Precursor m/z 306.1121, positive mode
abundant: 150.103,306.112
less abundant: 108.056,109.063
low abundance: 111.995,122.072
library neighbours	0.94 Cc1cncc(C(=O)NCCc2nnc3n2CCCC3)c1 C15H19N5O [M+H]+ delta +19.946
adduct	[M+H]+
formula	C14H16ClN5O
precursor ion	C14H17ClN5O+
fragments	150.103 C8H12N3+, 111.995 C5H3ClN+, 108.056 C5H6N3+
rdbe	9
smiles	O=C(NCCc1nnc2n1CCCC2)c1ccc(Cl)cn1
name	5-chloro-N-(2-{5H,6H,7H,8H-[1,2,4]triazolo[4,3-a]pyridin-3-yl}ethyl)pyridine-2-carboxamide
instrument	Bruker timsTOF Pro 2
collision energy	stepped 20/40/60 eV
ccs	171.9
